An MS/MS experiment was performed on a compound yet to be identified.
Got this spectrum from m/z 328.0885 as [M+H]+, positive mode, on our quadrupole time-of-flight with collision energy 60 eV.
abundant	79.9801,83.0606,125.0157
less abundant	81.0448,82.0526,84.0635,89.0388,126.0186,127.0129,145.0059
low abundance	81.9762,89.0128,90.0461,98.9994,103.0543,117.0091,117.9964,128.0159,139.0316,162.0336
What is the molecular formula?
C14H18ClN3O2S
Common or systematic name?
N-[1-(4-chlorophenyl)-2-methylpropyl]-1-methyl-1H-pyrazole-4-sulfonamide
SMILES:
CC(C)C(NS(=O)(=O)c1cnn(C)c1)c1ccc(Cl)cc1
